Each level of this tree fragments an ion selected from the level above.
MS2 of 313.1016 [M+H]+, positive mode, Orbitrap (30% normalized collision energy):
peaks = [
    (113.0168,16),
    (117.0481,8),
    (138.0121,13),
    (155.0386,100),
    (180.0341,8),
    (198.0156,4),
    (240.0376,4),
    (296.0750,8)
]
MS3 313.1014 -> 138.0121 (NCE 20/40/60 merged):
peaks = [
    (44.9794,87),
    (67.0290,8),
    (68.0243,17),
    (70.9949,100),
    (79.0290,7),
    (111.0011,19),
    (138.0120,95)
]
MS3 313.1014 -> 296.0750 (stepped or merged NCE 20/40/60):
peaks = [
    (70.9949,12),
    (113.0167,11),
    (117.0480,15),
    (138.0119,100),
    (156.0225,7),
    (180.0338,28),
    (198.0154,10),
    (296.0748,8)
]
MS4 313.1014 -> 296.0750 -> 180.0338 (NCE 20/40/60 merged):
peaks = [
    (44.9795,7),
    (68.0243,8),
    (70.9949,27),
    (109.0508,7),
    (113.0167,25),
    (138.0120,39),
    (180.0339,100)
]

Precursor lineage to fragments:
C10H17N8S2+ -(C5H13N5S)-> C5H4N3S+
C10H17N8S2+ -(H3N)-> C10H14N7S2+
What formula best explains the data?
C10H16N8S2
Which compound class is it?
Azoles / Thiazoles
Connectivity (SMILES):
NC(N)=Nc1nc(CSCCNC(=NC)NC#N)cs1
Assigned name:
Tiotidine
